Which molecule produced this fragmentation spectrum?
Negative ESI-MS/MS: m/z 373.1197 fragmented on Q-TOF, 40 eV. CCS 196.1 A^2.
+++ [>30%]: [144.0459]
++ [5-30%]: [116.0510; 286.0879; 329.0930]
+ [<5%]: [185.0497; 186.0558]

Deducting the [M-H]- adduct from the precursor gives 373.1197 + 1.0073 = 374.1270 Da.
formula_candidates=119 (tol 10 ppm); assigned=C22H18N2O4; error=+0.9 ppm; rdbe=15
With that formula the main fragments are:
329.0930 C20H13N2O3-, loss of C2H4O
186.0558 C11H8NO2-, loss of C11H9NO2
144.0459 C9H6NO-, loss of C13H11NO3
116.0510 C8H6N-, loss of C14H11NO4
Fragment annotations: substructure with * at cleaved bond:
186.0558 *NC(c1ccc(O*)cc1)c1ccco1
144.0459 *c1cc(O)nc2ccccc12
Verdict: COc1ccc(C(NC(=O)c2cc(O)nc3ccccc23)c2ccco2)cc1 (formula C22H18N2O4).
A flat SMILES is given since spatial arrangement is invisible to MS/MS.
